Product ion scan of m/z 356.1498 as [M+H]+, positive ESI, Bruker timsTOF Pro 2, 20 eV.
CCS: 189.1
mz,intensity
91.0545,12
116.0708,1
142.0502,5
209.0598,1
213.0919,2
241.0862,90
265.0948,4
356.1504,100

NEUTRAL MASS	355.1420
FORMULA	C20H21NO5
SMILES	c1cccc(COc2ccc(C(=O)N3CCC(C(=O)O)C3)cc2OC)c1
